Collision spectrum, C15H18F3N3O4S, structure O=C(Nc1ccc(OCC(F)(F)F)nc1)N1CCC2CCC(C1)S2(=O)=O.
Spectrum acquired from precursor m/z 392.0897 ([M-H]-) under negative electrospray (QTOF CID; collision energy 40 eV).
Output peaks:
above 30% of base peak	174.0600
5-30%	63.9626, 245.1173
below 5%	64.9704, 108.0323, 135.0198, 201.1029
Collision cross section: 188.7
